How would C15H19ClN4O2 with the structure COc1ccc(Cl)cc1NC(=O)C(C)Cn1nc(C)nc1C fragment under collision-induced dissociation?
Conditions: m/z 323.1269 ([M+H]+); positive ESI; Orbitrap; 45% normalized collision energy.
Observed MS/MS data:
98.0711 100, 226.0628 88, 184.0158 51, 69.0333 33, 156.0208 30,
168.9923 27, 168.0209 20, 196.0522 20, 208.0523 10, 141.0100 8,
121.0520 7, 198.0677 6
